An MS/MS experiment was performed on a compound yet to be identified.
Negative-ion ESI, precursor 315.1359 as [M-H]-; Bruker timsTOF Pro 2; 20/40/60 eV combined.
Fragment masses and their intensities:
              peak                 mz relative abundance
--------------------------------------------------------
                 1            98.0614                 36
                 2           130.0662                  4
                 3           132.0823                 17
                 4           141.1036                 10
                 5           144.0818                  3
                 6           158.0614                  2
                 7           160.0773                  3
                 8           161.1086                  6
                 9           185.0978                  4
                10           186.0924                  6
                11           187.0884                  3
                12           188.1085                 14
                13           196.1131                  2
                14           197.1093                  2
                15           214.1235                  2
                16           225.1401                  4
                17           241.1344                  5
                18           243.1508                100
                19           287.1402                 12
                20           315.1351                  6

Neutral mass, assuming [M-H]-: 315.1359 + 1.0073 = 316.1432 Da.
There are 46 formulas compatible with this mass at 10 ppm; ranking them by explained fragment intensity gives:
C8H22FN6O4P +2.4 ppm, 100%
C17H20N2O4 +2.7 ppm, 100%
C11H21N6O3P +6.0 ppm, 100%
C15H22F2N2OS +3.4 ppm, 95%
Result: C17H20N2O4 (+2.7 ppm, RDBE 9). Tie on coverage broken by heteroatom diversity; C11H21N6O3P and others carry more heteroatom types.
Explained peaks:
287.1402 C16H19N2O3-, loss of carbon monoxide (CO)
243.1508 C15H19N2O-, loss of C2O3
241.1344 C15H17N2O-, loss of C2H2O3
225.1401 C15H17N2-, loss of C2H2O4
188.1085 C12H14NO-, loss of C5H5NO3
186.0924 C12H12NO-, loss of C5H7NO3
132.0823 C9H10N-, loss of C8H9NO4
130.0662 C9H8N-, loss of C8H11NO4
98.0614 C5H8NO-, loss of C12H11NO3
These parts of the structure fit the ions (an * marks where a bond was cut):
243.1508 *N1CCN(C(=O)C2(c3ccccc3)CCC2)CC1
241.1344 *N1CCN(C(=O)C2(c3ccccc3)CCC2)CC1
Structure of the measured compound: 2-oxo-2-[4-(1-phenylcyclobutanecarbonyl)piperazin-1-yl]acetic acid, C17H20N2O4, O=C(O)C(=O)N1CCN(C(=O)C2(c3ccccc3)CCC2)CC1.
